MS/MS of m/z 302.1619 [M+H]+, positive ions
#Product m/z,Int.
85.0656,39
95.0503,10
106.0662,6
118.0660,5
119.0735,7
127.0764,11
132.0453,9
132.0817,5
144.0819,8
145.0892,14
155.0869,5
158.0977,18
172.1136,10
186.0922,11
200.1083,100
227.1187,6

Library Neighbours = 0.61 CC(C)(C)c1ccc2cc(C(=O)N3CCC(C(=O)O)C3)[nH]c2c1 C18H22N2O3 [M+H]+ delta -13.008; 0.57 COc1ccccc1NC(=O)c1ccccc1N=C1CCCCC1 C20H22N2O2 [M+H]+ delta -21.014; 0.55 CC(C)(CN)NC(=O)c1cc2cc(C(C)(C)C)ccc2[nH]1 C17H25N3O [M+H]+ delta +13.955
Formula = C15H19N5O2
Fragments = 200.1083 C13H14NO+, 158.0977 C11H12N+, 145.0892 C10H11N+, 127.0764 C7H11O2+, 85.0656 C5H9O+
Smiles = C(COC)C1(C(=O)Nc2ccc(Cc3nnn[nH]3)cc2)CC1
Name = 1-(2-methoxyethyl)-N-{4-[(1H-1,2,3,4-tetrazol-5-yl)methyl]phenyl}cyclopropane-1-carboxamide
Instrument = Bruker timsTOF Pro 2
Collision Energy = 40 eV
Ccs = 179.9
